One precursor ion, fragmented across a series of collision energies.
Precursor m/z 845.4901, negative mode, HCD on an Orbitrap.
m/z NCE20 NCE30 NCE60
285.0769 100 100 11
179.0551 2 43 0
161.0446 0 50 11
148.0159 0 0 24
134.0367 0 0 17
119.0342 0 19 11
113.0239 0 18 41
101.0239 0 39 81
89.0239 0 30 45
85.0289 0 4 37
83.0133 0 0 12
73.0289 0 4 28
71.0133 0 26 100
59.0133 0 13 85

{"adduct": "[M+HCOO]-", "formula": "C42H72O14", "smiles": "CC(CCC(OC1OC(COC2OC(CO)C(O)C(O)C2O)C(O)C(O)C1O)C(C)(C)O)C1CCC2(C)C3CC=C4C(CCC(O)C4(C)C)C3(C)C(O)CC12C", "name": "Mogroside IIA1"}
